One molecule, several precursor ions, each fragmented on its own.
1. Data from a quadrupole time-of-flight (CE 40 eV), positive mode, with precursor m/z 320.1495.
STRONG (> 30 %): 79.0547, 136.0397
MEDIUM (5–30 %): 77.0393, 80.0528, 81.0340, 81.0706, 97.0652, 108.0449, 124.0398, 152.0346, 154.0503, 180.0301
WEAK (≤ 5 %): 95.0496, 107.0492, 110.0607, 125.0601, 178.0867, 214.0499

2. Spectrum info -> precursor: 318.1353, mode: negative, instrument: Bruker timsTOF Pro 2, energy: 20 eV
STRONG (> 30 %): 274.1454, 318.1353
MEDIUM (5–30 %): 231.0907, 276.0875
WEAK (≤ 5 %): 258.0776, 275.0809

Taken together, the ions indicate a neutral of 319.1422 from 320.1495 as [M+H]+, 319.1426 from 318.1353 as [M-H]-.
What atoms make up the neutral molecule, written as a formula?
C17H21NO5
Write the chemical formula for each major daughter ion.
from the [M+H]+ precursor, 136.0397 C7H6NO2+; 108.0449 C6H6NO+; 97.0652 C6H9O+; 81.0340 C5H5O+; 79.0547 C6H7+
Annotation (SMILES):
CC(C)Oc1ccc(C(=O)O)cc1NC(=O)C1CC2CCC1O2
Identify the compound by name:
3-{7-oxabicyclo[2.2.1]heptane-2-amido}-4-(propan-2-yloxy)benzoic acid
